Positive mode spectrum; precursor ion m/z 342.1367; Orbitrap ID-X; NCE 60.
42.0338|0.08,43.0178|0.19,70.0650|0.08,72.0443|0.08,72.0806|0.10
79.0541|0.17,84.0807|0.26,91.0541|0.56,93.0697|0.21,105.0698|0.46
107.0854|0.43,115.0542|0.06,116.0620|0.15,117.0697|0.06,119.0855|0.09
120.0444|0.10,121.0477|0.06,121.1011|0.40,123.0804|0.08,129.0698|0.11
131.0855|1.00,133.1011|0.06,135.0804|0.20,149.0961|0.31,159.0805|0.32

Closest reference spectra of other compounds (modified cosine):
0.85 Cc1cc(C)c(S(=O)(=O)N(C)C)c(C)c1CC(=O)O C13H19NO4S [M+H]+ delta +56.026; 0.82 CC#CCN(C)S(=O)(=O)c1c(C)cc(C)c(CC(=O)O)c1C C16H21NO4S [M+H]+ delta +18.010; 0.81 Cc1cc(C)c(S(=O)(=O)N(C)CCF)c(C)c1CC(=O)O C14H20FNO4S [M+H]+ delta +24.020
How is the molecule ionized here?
[M+H]+
Candidate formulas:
C11H21ClF5N3O (+0.3 ppm), C16H23NO5S (-0.8 ppm), C13H21F2NO7 (+2.4 ppm); 26 CHNOPSFCl formulas within 5 ppm
Q: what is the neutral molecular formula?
C16H23NO5S
Give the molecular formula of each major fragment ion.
159.0805 C11H11O+; 149.0961 C10H13O+; 135.0804 C9H11O+; 131.0855 C10H11+; 121.1011 C9H13+; 91.0541 C7H7+; 84.0807 C5H10N+; 43.0178 C2H3O+
Candidate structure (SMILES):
Cc1cc(C)c(S(=O)(=O)N(C)C2CCOC2)c(C)c1CC(=O)O
